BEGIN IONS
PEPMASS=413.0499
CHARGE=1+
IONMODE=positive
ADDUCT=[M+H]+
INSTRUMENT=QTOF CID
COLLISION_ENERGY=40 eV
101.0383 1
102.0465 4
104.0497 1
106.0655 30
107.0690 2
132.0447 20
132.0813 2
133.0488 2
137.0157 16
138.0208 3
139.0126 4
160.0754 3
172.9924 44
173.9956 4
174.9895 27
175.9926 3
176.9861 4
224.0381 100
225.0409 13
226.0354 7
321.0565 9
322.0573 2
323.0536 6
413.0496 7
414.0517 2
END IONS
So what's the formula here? C18H18Cl2N2O3S. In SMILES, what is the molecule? O=C(NCCc1ccc(Cl)cc1Cl)c1ccc(N2CCCS2(=O)=O)cc1.
